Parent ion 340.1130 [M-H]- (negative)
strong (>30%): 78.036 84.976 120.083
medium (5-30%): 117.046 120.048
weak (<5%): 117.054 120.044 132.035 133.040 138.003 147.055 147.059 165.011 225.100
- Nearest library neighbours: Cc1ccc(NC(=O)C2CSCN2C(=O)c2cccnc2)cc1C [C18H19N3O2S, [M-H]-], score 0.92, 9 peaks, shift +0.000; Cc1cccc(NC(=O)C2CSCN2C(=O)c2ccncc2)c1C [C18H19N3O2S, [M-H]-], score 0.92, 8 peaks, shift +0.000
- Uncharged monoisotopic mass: 341.1198
- Which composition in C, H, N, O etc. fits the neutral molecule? C18H19N3O2S
- Key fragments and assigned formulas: 165.011 C7H5N2OS-, 120.083 C8H10N-, 117.046 C7H5N2-, 84.976 C3HOS-, 78.036 C5H4N-
- SMILES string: Cc1ccc(NC(=O)C2CSCN2C(=O)c2cccnc2)c(C)c1
- Chemical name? N-(2,4-dimethylphenyl)-3-(pyridine-3-carbonyl)-1,3-thiazolidine-4-carboxamide
- Which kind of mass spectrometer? Bruker timsTOF Pro 2
- Which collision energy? 60 eV
- Collision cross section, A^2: 181.9
